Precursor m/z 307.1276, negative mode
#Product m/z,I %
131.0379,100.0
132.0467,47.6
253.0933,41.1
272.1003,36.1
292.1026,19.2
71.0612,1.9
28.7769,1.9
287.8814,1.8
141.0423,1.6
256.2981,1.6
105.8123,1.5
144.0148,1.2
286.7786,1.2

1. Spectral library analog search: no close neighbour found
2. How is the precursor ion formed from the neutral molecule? [M-H]-
3. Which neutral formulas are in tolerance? C10H20F4N2O4 (-3.4 ppm), C7H20F3N6O2P (+3.7 ppm), C16H18F2N2O2 (+4.0 ppm), C12H25N2O3PS (+8.2 ppm); 34 CHNOPSFCl formulas within 10 ppm
4. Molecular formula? C16H18F2N2O2
5. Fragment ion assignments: 292.1026 C15H14F2N2O2-; 131.0379 C8H5NO-
6. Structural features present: amide; methoxy; benzene ring; indole
7. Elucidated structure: COc1ccc2[nH]c(C(=O)NCC3CCCC3(F)F)cc2c1
8. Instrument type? Bruker timsTOF Pro 2
9. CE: 40 eV
10. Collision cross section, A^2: 184.0
